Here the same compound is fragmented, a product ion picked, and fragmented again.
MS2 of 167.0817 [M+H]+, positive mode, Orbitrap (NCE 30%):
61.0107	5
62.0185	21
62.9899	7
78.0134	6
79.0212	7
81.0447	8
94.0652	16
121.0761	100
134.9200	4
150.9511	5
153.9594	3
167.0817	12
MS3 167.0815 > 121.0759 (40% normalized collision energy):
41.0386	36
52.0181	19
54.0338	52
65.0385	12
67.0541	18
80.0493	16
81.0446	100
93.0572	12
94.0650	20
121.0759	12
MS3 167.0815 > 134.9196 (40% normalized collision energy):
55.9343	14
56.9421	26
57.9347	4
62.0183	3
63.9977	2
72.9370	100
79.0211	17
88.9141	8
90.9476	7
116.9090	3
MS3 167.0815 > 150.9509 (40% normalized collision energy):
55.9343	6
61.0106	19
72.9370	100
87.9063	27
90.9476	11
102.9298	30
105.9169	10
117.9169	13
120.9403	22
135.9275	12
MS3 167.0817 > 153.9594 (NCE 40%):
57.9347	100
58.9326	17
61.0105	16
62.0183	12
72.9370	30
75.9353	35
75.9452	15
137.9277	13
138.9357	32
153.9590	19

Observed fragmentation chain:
C8H11N2O2+ -(CH2O2)-> C7H9N2+
{"formula": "C8H10N2O2", "smiles": "O=C(O)Cn1ccc(C2CC2)n1"}
